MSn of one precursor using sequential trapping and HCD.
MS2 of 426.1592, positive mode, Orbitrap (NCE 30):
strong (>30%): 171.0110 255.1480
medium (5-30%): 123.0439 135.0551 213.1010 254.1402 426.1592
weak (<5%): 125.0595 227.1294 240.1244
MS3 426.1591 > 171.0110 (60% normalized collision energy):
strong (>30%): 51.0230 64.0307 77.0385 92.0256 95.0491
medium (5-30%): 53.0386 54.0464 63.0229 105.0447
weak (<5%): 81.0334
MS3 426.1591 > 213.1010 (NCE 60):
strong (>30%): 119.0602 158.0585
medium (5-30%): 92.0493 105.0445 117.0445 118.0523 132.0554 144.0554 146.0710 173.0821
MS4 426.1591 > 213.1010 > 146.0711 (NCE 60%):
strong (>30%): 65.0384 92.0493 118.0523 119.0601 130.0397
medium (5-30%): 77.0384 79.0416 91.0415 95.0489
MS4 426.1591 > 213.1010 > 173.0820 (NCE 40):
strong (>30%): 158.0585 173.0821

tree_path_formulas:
C21H24N5O3S+ -(C14H17N5)-> C7H7O3S+
- What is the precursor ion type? [M+H]+
- what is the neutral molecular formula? C21H23N5O3S
- Identify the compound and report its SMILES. COc1ccc(S(=O)(=O)N(C)c2nc3ccccc3n3c(CC(C)C)nnc23)cc1
